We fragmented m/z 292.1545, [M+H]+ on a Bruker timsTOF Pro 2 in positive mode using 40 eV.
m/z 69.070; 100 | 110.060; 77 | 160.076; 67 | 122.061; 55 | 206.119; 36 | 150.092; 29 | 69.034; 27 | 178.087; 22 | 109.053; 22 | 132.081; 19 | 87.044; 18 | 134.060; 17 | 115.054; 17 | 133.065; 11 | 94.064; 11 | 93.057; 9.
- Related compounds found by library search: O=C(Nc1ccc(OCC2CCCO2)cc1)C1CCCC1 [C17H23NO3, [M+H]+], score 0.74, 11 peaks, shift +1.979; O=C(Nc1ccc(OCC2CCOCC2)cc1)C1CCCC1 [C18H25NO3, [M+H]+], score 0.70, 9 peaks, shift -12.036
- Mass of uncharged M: 291.1471
- Formula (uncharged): C16H21NO4
- Structure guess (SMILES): O=C(O)CCCOc1ccc(NC(=O)C2CCCC2)cc1
- Give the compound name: 4-(4-cyclopentaneamidophenoxy)butanoic acid
